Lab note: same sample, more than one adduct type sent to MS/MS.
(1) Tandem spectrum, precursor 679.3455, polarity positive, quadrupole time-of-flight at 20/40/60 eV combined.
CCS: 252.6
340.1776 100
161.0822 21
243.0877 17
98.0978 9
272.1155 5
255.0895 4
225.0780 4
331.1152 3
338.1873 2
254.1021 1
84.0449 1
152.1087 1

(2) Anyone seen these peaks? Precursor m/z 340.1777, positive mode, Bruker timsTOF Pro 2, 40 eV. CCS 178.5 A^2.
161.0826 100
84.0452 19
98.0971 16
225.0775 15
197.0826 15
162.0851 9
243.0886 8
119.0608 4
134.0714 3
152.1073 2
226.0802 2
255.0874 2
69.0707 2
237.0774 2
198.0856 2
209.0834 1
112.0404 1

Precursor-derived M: 339.1691 from 679.3455 as [2M+H]+; 339.1704 from 340.1777 as [M+H]+.
1. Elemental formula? C18H21N5O2
2. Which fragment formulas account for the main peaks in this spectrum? from the [M+H]+ precursor, 225.0775 C12H9N4O+; 197.0826 C11H9N4+; 161.0826 C8H9N4+; 98.0971 C6H12N+; 84.0452 C4H6NO+
3. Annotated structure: O=C(Nc1ccccc1-c1nnc[nH]1)C1CC(=O)N(C2CCCC2)C1
4. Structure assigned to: 1-cyclopentyl-5-oxo-N-[2-(4H-1,2,4-triazol-3-yl)phenyl]pyrrolidine-3-carboxamide
